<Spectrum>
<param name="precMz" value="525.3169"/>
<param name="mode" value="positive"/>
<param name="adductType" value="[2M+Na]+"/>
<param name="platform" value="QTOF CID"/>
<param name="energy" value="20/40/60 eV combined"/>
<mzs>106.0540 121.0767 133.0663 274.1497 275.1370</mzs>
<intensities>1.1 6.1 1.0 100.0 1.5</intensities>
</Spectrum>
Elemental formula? C13H21N3O2. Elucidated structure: Cc1c(C(=O)N2CC(C)OC(C)(C)C2)cnn1C. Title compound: 4-(1,5-dimethyl-1H-pyrazole-4-carbonyl)-2,2,6-trimethylmorpholine.
